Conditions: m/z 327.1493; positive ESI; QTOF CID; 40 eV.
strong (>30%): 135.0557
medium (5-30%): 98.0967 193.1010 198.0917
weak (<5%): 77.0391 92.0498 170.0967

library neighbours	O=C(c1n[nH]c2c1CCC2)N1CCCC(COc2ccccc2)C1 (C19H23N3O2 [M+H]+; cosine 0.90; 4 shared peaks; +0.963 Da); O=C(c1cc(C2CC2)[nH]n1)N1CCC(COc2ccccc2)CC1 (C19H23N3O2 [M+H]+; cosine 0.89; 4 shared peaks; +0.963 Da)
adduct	[M+H]+
formula	C14H22N4O3S
precursor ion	C14H23N4O3S+
fragments	193.1010 C7H17N2O2S+; 135.0557 C7H7N2O+; 98.0967 C6H12N+; 92.0498 C6H6N+
rdbe	6
smiles	CS(=O)(=O)NCC1CCN(C(=O)c2n[nH]c3c2CCC3)CC1
name	N-[(1-{1H,4H,5H,6H-cyclopenta[c]pyrazole-3-carbonyl}piperidin-4-yl)methyl]methanesulfonamide
